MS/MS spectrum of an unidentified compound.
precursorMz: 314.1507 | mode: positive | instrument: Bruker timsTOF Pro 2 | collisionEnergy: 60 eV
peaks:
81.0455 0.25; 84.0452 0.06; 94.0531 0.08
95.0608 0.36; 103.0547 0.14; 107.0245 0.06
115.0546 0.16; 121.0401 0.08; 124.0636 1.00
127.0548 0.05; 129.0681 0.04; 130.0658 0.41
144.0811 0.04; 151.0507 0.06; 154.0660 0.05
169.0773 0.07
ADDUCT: [M+H]+
FORMULA: C17H19N3O3
SMILES: COC1c2ccccc2CC1NC(=O)c1cnc2n1CCOC2
